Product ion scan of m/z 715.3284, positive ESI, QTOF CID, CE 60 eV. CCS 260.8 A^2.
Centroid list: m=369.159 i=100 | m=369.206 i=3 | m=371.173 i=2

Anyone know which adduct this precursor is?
[2M+Na]+
Predicted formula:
C19H23FN2O3
